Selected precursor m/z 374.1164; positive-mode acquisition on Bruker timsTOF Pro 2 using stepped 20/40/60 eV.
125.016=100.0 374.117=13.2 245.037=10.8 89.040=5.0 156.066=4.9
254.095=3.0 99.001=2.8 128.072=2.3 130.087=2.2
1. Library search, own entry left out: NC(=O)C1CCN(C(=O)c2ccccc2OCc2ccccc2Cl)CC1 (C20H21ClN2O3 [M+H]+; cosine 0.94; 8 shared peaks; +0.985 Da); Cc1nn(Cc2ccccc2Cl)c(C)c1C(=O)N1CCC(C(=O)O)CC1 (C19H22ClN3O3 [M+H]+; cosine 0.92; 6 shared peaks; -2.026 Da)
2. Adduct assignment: [M+H]+
3. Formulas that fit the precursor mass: C12H20N7O3PS (+1.4 ppm), C20H20ClNO4 (+2.8 ppm), C14H12F5N7 (+4.5 ppm); 117 CHNOPSFCl formulas within 10 ppm
4. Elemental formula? C20H20ClNO4
5. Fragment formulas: 245.037 C14H10ClO2+, 125.016 C7H6Cl+, 89.040 C7H5+
6. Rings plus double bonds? 11
7. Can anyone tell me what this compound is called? 1-{2-[(2-chlorophenyl)methoxy]benzoyl}piperidine-4-carboxylic acid
8. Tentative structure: O=C(O)C1CCN(C(=O)c2ccccc2OCc2ccccc2Cl)CC1
